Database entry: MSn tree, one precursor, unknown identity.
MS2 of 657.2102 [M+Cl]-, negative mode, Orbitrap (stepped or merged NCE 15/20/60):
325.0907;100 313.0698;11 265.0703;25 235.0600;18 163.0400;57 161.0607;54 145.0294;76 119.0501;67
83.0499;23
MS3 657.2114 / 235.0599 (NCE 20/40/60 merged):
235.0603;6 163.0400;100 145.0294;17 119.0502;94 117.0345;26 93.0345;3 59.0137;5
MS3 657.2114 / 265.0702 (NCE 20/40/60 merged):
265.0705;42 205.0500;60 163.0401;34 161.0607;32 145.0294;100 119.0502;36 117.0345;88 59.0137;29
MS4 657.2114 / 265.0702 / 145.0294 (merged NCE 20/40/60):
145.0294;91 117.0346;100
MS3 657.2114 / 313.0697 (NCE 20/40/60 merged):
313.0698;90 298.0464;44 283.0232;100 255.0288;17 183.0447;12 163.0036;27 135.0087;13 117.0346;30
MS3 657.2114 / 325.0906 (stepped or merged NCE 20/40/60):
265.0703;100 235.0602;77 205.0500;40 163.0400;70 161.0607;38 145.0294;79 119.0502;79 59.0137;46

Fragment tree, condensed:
C34H38ClO11-, minus C22H27ClO6 gives C12H11O5-
C34H38ClO11-, minus C21H25ClO5 gives C13H13O6-, minus C4H8O4 gives C9H5O2-
C34H38ClO11-, minus C19H21ClO3 gives C15H17O8-
- Composition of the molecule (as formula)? C34H38O11
- Tentative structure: O=C(CCc1ccc(O)cc1)CC(CCc1ccc(O)cc1)OC1OC(COC(=O)C=Cc2ccc(O)cc2)C(O)C(O)C1O
